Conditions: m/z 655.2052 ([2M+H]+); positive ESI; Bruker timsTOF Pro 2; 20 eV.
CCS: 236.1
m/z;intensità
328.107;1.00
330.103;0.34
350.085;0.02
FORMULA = C14H18ClN3O4
FRAGMENTS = 328.107 C14H19ClN3O4+
